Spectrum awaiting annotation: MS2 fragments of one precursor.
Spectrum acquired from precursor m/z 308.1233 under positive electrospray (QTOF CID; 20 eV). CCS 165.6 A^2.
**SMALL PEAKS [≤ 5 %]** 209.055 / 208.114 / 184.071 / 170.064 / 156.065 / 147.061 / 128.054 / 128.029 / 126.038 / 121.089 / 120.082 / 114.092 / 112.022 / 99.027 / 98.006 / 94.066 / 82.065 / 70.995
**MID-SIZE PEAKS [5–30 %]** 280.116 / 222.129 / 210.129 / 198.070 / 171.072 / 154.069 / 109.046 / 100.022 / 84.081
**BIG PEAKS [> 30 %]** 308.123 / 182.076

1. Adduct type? [M+H]+
2. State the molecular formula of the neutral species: C15H18FN3OS
3. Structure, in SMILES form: Fc1ccccc1COC1CCN(Cc2csnn2)CC1
4. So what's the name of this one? 4-[(2-fluorophenyl)methoxy]-1-[(1,2,3-thiadiazol-4-yl)methyl]piperidine
